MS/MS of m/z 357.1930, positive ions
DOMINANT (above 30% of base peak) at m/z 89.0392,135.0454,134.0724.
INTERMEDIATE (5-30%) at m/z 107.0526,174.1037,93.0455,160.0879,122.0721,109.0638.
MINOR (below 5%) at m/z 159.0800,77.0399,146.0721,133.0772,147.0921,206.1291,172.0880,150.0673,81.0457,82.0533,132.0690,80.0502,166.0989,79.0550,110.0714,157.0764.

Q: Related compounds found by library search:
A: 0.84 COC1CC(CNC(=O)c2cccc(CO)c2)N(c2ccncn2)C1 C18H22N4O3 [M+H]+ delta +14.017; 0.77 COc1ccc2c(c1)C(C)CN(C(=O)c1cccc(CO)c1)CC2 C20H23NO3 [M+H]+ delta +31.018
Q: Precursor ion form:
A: [M+H]+
Q: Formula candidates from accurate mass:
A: C19H24N4O3 (+2.5 ppm), C17H21FN8 (-4.5 ppm), C14H30FN2O5P (-5.4 ppm), C16H30F2O4S (+6.8 ppm), C13H29ClN4O5 (+8.6 ppm); 48 CHNOPSFCl formulas within 10 ppm
Q: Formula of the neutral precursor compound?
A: C19H24N4O3
Q: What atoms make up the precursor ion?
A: C19H25N4O3+
Q: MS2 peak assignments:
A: 174.1037 C10H12N3+, 160.0879 C9H10N3+, 135.0454 C8H7O2+, 134.0724 C7H8N3+, 122.0721 C6H8N3+, 109.0638 C7H9O+, 93.0455 C5H5N2+, 89.0392 C7H5+
Q: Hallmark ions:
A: 77.0399 = phenyl
Q: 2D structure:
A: COC1CC(CNC(=O)c2cccc(CO)c2)N(c2cc(C)ncn2)C1
Q: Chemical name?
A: 3-(hydroxymethyl)-N-{[(2S,4S)-4-methoxy-1-(6-methylpyrimidin-4-yl)pyrrolidin-2-yl]methyl}benzamide
Q: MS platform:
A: Bruker timsTOF Pro 2
Q: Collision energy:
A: 60 eV
Q: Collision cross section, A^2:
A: 188.4
